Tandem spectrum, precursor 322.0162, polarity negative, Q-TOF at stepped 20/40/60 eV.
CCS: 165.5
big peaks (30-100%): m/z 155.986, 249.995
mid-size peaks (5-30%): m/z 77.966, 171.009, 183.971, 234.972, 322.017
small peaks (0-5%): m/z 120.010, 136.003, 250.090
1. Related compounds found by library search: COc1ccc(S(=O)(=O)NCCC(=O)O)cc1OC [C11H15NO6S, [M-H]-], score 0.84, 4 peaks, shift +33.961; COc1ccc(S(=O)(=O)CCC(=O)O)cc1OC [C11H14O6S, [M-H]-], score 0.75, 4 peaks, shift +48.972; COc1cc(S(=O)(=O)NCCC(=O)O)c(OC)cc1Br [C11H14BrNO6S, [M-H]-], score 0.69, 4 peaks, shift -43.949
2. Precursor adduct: [M-H]-
3. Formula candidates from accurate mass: C11H14ClNO6S (+1.4 ppm), C7H12F3N3O4S2 (+4.2 ppm), C8H11FN5O4PS (-5.8 ppm), C15H6ClN5O2 (+7.7 ppm); 90 CHNOPSFCl formulas within 10 ppm
4. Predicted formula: C11H14ClNO6S
5. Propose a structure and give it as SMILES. COc1cc(Cl)c(S(=O)(=O)NCCC(=O)O)cc1OC
6. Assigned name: 3-(2-chloro-4,5-dimethoxybenzenesulfonamido)propanoic acid
